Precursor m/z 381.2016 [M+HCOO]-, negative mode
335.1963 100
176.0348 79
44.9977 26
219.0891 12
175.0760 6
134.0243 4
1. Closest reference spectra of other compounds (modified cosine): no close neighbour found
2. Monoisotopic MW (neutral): 336.2049
3. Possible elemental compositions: C19H29FN2S (-0.4 ppm), C17H31F2O2P (+1.3 ppm), C16H27F3N2O2 (+2.8 ppm), C14H24N8O2 (+3.5 ppm), C18H28N2O4 (-4.5 ppm); 12 CHNOPSFCl formulas within 5 ppm
4. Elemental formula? C18H28N2O4
5. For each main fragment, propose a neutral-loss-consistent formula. 335.1963 C18H27N2O4-; 176.0348 C9H6NO3-; 175.0760 C11H11O2-
6. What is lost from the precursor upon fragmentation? CH2O2 (formic acid from the adduct) to 335.1963
7. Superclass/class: Carbonyl compounds
8. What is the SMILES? CCCC(=O)Nc1ccc(OCC(O)CNC(C)C)c(C(C)=O)c1
9. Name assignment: acebutolol
10. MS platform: Orbitrap ID-X
11. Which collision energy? merged NCE 15/20/60
